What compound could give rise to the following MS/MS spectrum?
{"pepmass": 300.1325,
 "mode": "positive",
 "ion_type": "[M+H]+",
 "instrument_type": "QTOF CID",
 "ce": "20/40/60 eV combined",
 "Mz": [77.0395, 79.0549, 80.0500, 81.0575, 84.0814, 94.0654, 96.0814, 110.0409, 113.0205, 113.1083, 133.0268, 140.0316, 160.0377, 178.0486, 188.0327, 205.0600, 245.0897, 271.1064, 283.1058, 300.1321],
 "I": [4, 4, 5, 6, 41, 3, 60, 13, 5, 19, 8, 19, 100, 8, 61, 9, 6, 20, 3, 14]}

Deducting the [M+H]+ adduct from the precursor gives 300.1325 - 1.0073 = 299.1252 Da.
Q: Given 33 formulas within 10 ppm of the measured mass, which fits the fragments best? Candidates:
C14H16F3N3O +2.3 ppm, 98%
C12H13N9O +3.1 ppm, 97%
C12H21N5S2 +4.6 ppm, 95%
Formula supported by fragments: C14H16F3N3O, +2.3 ppm, RDBE 7.
Diagnostic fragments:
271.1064 C13H14F3N2O+, loss of CH3N
245.0897 C11H12F3N2O+, loss of C3H5N
205.0600 C8H8F3N2O+, loss of C6H9N
188.0327 C8H5F3NO+, loss of C6H12N2
160.0377 C7H5F3N+, loss of C7H12N2O
113.1083 C6H13N2+, loss of C8H4F3NO
96.0814 C6H10N+, loss of C8H7F3N2O
84.0814 C5H10N+, loss of C9H7F3N2O
81.0575 C5H7N+, loss of C9H10F3N2O
Substructures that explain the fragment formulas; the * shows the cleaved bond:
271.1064 *CC1(*)CC(NC(=O)Cc2cccc(C(F)(F)F)n2)C1
245.0897 *CC(C*)NC(=O)Cc1cccc(C(F)(F)F)n1
205.0600 *NC(=O)Cc1cccc(C(F)(F)F)n1
188.0327 *C(=O)Cc1cccc(C(F)(F)F)n1
These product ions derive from NC1CC12CC(NC(=O)Cc1cccc(C(F)(F)F)n1)C2, molecular formula C14H16F3N3O.
